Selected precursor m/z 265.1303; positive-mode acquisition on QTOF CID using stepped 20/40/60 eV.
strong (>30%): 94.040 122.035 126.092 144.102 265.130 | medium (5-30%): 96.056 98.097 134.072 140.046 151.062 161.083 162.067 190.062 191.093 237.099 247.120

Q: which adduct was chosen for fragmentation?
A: [M+H]+
Q: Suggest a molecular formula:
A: C12H16N4O3
Q: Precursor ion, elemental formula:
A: C12H17N4O3+
Q: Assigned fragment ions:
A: 191.093 C9H11N4O+; 144.102 C7H14NO2+; 126.092 C7H12NO+; 122.035 C5H4N3O+; 94.040 C4H4N3+
Q: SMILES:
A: CC(CN(C(=O)c1nccnc1N)C1CC1)C(=O)O
